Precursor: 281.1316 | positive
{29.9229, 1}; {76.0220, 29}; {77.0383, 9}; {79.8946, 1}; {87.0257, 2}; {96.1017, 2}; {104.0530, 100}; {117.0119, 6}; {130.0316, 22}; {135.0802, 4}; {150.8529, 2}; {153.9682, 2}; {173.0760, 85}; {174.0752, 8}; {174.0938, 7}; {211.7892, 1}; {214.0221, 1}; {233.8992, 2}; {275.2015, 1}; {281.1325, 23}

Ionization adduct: [M+H]+. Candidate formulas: C14H20N2O2S (-0.8 ppm), C22H16 (-3.1 ppm), C11H18F6O (-6.6 ppm), C12H25O3PS (-6.7 ppm); 25 CHNOPSFCl formulas within 10 ppm. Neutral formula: C14H20N2O2S. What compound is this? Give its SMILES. Cc1ccccc1OCCNC(=O)N1CCSCC1. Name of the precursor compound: N-[2-(2-methylphenoxy)ethyl]thiomorpholine-4-carboxamide. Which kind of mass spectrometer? Bruker timsTOF Pro 2. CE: 20/40/60 eV combined. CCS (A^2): 162.7.
